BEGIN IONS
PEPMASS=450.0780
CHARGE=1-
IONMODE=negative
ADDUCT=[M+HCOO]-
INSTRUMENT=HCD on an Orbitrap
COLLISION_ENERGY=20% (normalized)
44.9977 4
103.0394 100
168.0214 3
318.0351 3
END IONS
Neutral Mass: 405.0802
Formula: C20H20ClNO4S
Smiles: C(O)(CNC(=O)C(C)(C)Oc1ccc(Cl)cc1)c1ccc(-c2ccsc2)o1
